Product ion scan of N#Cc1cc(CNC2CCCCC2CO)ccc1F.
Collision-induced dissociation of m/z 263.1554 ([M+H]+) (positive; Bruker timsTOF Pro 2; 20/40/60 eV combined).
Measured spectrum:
mz,intensity
67.0543,18
77.0382,5
91.0547,3
93.0701,8
95.0860,91
107.0296,18
108.0246,3
114.0342,8
134.0406,100
151.0671,62
245.1466,2
263.1560,74
